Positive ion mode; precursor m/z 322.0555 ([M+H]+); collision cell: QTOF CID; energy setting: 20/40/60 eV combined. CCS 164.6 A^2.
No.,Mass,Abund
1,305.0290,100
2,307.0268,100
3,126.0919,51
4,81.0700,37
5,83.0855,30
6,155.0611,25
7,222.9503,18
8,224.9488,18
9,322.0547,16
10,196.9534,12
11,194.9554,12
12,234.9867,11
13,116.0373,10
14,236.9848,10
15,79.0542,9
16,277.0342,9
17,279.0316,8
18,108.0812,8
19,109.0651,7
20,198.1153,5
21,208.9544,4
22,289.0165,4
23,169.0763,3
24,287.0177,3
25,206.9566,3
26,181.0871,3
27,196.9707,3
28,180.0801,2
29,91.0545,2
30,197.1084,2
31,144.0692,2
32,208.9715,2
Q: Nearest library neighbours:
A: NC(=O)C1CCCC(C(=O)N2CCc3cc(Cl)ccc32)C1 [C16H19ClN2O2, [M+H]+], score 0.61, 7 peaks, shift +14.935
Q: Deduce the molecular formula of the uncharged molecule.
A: C14H16BrN3O
Q: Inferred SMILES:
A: N#Cc1cc(Br)ccc1NC1CCCC(C(N)=O)C1
